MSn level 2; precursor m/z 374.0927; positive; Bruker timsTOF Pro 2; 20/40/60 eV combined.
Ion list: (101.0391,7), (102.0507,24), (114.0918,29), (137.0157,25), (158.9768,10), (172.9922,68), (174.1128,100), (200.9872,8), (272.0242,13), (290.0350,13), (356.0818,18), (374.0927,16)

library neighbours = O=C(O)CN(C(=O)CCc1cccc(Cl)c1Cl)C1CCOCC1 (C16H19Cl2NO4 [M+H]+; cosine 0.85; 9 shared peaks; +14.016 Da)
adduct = [M+H]+
neutral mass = 373.0848
formula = C17H21Cl2NO4
fragments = 174.1128 C8H16NO3+; 172.9922 C8H7Cl2+; 114.0918 C6H12NO+
smiles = O=C(O)CCN(C(=O)CCc1cccc(Cl)c1Cl)C1CCOCC1
name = 3-[3-(2,3-dichlorophenyl)-N-(oxan-4-yl)propanamido]propanoic acid
